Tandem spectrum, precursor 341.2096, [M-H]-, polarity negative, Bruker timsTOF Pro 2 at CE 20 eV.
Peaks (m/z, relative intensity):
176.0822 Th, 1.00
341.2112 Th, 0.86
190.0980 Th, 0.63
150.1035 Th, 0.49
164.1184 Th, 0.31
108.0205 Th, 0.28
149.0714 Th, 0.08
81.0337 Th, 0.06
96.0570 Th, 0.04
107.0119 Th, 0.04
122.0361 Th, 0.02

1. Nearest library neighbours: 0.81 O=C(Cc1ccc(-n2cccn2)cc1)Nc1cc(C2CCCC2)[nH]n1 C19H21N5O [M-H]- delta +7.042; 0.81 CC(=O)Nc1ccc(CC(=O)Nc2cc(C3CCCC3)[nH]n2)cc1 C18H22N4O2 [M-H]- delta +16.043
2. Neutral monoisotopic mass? 342.2168
3. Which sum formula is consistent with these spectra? C18H26N6O
4. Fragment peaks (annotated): 190.0980 C10H12N3O-; 176.0822 C9H10N3O-; 150.1035 C8H12N3-
5. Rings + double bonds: 9
6. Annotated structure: Cc1c(NC(=O)Nc2cnn(C(C)C3CC3)c2)cnn1C1CCCC1
